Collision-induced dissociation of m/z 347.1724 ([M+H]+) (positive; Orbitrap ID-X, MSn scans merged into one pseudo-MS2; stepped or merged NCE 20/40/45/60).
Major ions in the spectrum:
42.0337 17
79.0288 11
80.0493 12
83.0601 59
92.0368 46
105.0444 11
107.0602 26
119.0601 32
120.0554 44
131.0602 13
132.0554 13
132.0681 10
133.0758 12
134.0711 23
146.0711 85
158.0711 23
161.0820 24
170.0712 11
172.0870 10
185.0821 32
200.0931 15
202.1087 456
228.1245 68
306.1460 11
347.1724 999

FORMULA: C18H18N8
SMILES: Cc1ccn(-c2ccc(N3CCN(c4cccnc4C#N)CC3)nn2)n1
